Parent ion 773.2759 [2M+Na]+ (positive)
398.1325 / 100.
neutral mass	375.1430
formula	C18H21N3O6
instrument	Bruker timsTOF Pro 2
collision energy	40 eV
ccs	255.7
